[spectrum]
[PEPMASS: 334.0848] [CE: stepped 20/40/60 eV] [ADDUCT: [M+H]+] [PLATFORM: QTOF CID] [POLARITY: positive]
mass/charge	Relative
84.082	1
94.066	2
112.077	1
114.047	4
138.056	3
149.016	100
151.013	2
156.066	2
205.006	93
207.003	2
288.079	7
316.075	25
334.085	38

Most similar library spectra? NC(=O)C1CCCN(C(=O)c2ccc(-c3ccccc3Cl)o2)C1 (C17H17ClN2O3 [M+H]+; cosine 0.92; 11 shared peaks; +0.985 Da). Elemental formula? C17H16ClNO4. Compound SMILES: c1(Cl)ccccc1-c1ccc(C(=O)N2CCCC(C(=O)O)C2)o1.
